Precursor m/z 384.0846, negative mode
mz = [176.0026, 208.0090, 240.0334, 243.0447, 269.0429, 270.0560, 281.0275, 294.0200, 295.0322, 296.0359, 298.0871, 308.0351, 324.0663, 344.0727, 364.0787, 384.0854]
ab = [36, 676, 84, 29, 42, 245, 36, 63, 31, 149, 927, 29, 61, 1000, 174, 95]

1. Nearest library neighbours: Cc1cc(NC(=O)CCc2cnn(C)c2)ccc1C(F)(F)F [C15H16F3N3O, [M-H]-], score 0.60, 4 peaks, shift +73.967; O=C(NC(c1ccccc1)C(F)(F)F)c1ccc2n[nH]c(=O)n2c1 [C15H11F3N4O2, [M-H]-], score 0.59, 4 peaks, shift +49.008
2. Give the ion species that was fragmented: [M-H]-
3. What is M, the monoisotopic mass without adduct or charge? 385.0917
4. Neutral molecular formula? C16H15ClF3N5O
5. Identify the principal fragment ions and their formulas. 364.0787 C16H13ClF2N5O-, 344.0727 C16H12ClFN5O-, 324.0663 C16H11ClN5O-, 176.0026 C8H3ClN3-
6. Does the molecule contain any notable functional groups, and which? amide, benzene ring, imidazole, pyrazole, trifluoromethyl, aryl chloride
7. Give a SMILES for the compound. CCn1nc(C)cc1C(=O)Nc1nc2c(Cl)cccc2n1CC(F)(F)F
8. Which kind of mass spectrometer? Bruker timsTOF Pro 2
9. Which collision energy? stepped 20/40/60 eV
10. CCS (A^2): 186.2
